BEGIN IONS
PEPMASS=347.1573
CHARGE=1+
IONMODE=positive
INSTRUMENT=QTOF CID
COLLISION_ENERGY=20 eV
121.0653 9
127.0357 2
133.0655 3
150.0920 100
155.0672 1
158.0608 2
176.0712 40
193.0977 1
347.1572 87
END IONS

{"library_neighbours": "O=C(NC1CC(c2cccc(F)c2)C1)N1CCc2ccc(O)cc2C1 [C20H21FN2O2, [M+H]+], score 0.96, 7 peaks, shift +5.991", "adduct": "[M+H]+", "candidate_formulas": "C19H20F2N2O2 (+2.1 ppm), C9H18F4N8O2 (+3.3 ppm), C16H27ClN2O2S (+5.3 ppm), C14H18F4N6 (-8.3 ppm), C9H24FN6O5P (-8.5 ppm); 67 CHNOPSFCl formulas within 10 ppm", "formula": "C19H20F2N2O2", "smiles": "CC(Cc1c(F)cccc1F)NC(=O)N1CCc2ccc(O)cc2C1"}
